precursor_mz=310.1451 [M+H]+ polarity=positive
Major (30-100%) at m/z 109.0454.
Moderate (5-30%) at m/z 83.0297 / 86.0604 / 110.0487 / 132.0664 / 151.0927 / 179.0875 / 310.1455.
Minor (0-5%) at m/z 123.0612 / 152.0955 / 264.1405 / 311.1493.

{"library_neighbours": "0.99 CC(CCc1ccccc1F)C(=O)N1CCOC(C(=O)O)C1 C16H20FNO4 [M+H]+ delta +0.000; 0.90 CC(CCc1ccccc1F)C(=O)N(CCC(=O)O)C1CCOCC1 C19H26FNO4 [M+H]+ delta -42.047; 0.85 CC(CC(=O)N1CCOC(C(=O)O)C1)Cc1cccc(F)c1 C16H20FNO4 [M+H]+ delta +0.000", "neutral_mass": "309.1376", "formula": "C16H20FNO4", "fragments": "151.0927 C10H12F+, 132.0664 C5H10NO3+, 109.0454 C7H6F+", "smiles": "CC(CCc1cccc(F)c1)C(=O)N1CCOC(C(=O)O)C1", "instrument": "Bruker timsTOF Pro 2", "collision_energy": "20/40/60 eV combined", "ccs": "163.7"}
